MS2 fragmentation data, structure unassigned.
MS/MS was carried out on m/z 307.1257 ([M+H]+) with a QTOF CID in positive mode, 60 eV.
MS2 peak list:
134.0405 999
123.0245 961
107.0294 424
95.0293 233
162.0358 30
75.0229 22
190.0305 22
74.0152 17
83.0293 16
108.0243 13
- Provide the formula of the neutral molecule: C16H16F2N2O2
- Annotated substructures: amide, benzene ring, piperidine, aryl fluoride
- Structure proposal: CC1CCN(C(=O)c2ncoc2-c2ccccc2F)CC1F
- Library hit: rac-(3R,4R)-3-fluoro-1-[5-(2-fluorophenyl)-1,3-oxazole-4-carbonyl]-4-methylpiperidine
